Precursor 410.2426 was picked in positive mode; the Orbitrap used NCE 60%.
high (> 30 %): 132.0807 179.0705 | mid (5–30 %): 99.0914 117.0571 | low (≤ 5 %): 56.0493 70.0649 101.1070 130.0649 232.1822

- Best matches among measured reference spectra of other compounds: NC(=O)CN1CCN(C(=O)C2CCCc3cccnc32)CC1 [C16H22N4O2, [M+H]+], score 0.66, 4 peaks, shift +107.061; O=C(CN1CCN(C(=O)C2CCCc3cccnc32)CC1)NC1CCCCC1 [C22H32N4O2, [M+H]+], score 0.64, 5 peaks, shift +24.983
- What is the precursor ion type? [M+H]+
- What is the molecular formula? C24H31N3O3
- Annotate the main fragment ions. 179.0705 C10H11O3+, 132.0807 C9H10N+, 117.0571 C8H7N+
- What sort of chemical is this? Benzenoids > Benzene and substituted derivatives > Benzoic acids and derivatives
- Identify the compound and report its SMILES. CC(C)c1cc(C(=O)N2Cc3ccc(CN4CCN(C)CC4)cc3C2)c(O)cc1O
- Name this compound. Onalespib
